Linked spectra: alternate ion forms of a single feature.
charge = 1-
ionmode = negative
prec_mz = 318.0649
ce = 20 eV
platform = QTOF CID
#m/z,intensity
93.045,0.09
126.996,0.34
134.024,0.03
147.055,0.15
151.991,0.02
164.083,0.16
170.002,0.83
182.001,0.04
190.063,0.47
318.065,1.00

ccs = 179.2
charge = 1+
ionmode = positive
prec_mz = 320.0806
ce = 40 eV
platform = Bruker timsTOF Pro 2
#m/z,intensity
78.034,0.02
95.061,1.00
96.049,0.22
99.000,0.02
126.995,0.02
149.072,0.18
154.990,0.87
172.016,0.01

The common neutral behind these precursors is 319.0722 from 318.0649 as [M-H]-; 319.0733 from 320.0806 as [M+H]+.
1. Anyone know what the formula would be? C15H14ClN3O3
2. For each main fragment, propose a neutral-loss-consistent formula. from the [M+H]+ precursor, 154.990 C7H4ClO2+; 95.061 C5H7N2+
3. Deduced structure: O=C(CCNC(=O)c1ccc(O)c(Cl)c1)Nc1ccncc1
4. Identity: 3-[(3-chloro-4-hydroxyphenyl)formamido]-N-(pyridin-4-yl)propanamide
